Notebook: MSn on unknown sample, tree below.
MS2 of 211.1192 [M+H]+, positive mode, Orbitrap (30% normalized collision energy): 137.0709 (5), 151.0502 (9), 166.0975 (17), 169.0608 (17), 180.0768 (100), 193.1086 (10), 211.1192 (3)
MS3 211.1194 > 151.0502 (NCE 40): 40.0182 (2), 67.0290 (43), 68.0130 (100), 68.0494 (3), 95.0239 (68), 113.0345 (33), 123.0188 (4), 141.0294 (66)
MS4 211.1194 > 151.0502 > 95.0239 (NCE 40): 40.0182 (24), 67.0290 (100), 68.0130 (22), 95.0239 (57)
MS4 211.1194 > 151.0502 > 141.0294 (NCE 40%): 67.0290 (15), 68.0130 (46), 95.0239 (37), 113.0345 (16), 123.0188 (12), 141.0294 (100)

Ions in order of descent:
C9H15N4O2+ -(C2H8N2)-> C7H7N2O2+ -(C3H4O)-> C4H3N2O+
Q: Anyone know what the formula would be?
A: C9H14N4O2
Q: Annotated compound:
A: Etimizol
Q: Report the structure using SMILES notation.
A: CNC(=O)c1c(C(=O)NC)ncn1CC
